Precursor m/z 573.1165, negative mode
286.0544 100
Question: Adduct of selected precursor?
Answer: [2M-H]-
Question: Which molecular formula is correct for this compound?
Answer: C15H13NO3S
Question: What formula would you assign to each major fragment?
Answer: 286.0544 C15H12NO3S-
Question: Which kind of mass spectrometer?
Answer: Bruker timsTOF Pro 2
Question: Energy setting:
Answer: 20 eV
Question: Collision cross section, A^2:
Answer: 229.9
